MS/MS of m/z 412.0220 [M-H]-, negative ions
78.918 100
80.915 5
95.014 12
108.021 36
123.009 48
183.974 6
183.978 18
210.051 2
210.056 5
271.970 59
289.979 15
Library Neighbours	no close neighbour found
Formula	C17H20BrNO4S
Fragments	183.978 C7H7BrN-, 78.918 Br-
Rdbe	8
Smiles	CCOc1ccc(OCC)c(S(=O)(=O)Nc2ccc(Br)cc2C)c1
Instrument	Bruker timsTOF Pro 2
Collision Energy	60 eV
Ccs	185.0
